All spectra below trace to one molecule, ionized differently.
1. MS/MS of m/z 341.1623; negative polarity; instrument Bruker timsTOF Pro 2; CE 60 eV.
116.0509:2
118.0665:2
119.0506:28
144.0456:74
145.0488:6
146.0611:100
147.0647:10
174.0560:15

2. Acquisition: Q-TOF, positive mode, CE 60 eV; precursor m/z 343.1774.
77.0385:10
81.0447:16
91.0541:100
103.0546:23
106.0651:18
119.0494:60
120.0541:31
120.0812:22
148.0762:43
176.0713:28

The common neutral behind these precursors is 342.1696 from 341.1623 as [M-H]-, 342.1701 from 343.1774 as [M+H]+.
Question: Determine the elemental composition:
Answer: C18H22N4O3
Question: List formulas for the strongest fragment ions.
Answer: from the [M-H]- precursor, 174.0560 C10H8NO2-; 146.0611 C9H8NO-; 144.0456 C9H6NO-; 119.0506 C8H7O-
Question: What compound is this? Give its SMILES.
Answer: CC(NC(=O)Cc1ccn(C(C)C)n1)c1ccc2c(c1)NC(=O)CO2
